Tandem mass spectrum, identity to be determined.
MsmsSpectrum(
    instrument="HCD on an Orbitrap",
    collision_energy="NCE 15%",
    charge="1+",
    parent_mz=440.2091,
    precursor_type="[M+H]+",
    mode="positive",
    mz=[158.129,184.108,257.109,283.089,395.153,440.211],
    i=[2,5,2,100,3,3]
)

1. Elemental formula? C23H26FN5O3
2. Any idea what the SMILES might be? Cc1[nH]c(C=C2C(=O)Nc3ccc(F)cc32)c(C)c1C(=O)NC1CCN(C(=O)N(C)C)C1
3. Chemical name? Vorolanib
